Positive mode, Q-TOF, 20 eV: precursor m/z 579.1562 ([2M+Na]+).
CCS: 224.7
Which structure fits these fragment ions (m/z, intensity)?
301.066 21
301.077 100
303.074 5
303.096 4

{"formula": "C12H14N4O2S", "rdbe": "8"}
